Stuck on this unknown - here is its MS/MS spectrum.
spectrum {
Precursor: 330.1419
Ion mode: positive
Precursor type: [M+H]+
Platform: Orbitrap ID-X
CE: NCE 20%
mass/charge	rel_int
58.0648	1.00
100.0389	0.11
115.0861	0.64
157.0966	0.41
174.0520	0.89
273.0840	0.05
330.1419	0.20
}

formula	C15H18F3N3O2
groups	amide; primary amine; benzene ring; aryl fluoride
smiles	NC(CC(=O)NCC(=O)NC1CC1)Cc1cc(F)c(F)cc1F
